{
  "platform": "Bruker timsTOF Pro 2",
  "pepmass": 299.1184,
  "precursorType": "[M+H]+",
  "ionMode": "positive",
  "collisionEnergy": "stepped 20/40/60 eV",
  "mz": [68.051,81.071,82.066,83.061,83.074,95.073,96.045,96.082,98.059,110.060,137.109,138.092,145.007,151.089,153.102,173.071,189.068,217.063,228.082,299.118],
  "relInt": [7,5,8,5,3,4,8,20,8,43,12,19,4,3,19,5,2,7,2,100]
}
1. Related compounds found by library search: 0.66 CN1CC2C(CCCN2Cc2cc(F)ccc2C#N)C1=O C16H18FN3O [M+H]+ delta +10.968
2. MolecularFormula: C12H18N4O3S
3. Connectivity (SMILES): CN1CC2C(CCCN2S(=O)(=O)c2ccnn2C)C1=O
